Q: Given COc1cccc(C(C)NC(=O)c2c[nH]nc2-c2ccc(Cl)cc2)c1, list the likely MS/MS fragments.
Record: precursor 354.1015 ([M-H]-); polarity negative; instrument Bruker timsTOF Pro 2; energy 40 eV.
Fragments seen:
mass/charge	RA	label
177.022	100	C9H6ClN2-
176.015	15
148.009	14
204.010	10
218.013	3	C10H5ClN3O-
354.104	3	C19H17ClN3O2-
